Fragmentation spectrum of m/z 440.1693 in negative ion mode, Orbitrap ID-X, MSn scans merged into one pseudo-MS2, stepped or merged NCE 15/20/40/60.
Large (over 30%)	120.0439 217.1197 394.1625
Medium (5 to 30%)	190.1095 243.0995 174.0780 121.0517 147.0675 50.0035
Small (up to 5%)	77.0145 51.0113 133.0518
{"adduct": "[M+HCOO]-", "candidate_formulas": "C19H26F5NS (+1.2 ppm), C19H21N7O3 (+1.3 ppm), C18H31ClFNO3S (+3.5 ppm); 45 CHNOPSFCl formulas within 5 ppm", "formula": "C19H21N7O3", "fragments": "394.1625 C19H20N7O3-; 190.1095 C9H12N5-; 120.0439 C5H4N4-", "groups": "urea, benzene ring, piperazine", "smiles": "Cc1nnc2cc(N3CCN(C(=O)Nc4ccc5c(c4)OCCO5)CC3)cnn12", "name": "N-(2,3-DIHYDRO-1,4-BENZODIOXIN-6-YL)-4-{3-METHYL-[1,2,4]TRIAZOLO[4,3-B]PYRIDAZIN-7-YL}PIPERAZINE-1-CARBOXAMIDE"}
